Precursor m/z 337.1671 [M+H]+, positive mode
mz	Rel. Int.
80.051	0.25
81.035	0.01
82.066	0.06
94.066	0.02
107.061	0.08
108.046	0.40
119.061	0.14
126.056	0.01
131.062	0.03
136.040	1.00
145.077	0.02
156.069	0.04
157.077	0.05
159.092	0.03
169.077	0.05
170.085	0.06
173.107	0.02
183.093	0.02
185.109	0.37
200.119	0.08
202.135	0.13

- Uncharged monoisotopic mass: 336.1586
- Formula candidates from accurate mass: C19H20N4O2 (+3.6 ppm), C10H23F3N4O5 (-6.6 ppm), C14H18F2N8 (-7.2 ppm); 41 CHNOPSFCl formulas within 10 ppm
- Formula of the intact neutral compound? C19H20N4O2
- Ion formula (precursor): C19H21N4O2+
- For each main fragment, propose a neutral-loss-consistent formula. 202.135 C12H16N3+; 200.119 C12H14N3+; 185.109 C12H13N2+; 136.040 C7H6NO2+; 119.061 C7H7N2+; 108.046 C6H6NO+; 107.061 C6H7N2+; 80.051 C5H6N+
- Which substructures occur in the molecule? amide, benzene ring, pyridine, piperidine, imidazole
- Resolved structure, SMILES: Cc1ccc(C(=O)N2CCC(c3nc4ccccc4[nH]3)CC2)c(=O)[nH]1
- MS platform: Bruker timsTOF Pro 2
- CE: 60 eV
- Collision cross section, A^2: 178.9
